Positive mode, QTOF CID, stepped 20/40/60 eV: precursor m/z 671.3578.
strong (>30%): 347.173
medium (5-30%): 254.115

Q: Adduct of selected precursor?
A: [2M+Na]+
Q: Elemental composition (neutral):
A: C20H24N2O2
Q: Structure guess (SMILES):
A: CC(C(=O)N1CCC(O)(Cc2ccccn2)CC1)c1ccccc1
